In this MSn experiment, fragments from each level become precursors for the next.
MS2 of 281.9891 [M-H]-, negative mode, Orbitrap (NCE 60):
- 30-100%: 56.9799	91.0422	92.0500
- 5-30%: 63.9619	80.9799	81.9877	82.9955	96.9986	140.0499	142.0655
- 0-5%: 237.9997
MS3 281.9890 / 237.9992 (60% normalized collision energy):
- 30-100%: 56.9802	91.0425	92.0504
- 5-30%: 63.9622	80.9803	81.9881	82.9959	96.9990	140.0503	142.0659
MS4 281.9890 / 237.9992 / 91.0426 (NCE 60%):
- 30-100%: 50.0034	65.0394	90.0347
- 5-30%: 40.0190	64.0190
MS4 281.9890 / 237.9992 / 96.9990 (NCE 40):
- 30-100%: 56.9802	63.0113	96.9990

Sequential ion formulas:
C11H8NO4S2-, minus CO2 gives C10H8NO2S2-, minus C4H3O2S2 gives C6H5N-
Formula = C11H9NO4S2
Smiles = s1cc(S(=O)(=O)Nc2ccccc2)cc1C(=O)O
